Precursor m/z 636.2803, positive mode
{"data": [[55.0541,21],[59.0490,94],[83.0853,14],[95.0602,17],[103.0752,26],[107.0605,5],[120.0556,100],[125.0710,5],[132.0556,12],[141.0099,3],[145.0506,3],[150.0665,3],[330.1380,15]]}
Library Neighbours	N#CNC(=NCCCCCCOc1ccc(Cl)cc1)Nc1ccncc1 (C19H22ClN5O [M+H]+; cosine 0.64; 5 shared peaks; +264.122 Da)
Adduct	[M]+
Formula	C30H43ClN5O8+
Name	Teglarinad
Smiles	COCCOCCOCCOCCOC(=O)OC[n+]1ccc(NC(=NCCCCCCOc2ccc(Cl)cc2)NC#N)cc1
Instrument	Orbitrap ID-X
Collision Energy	NCE 45
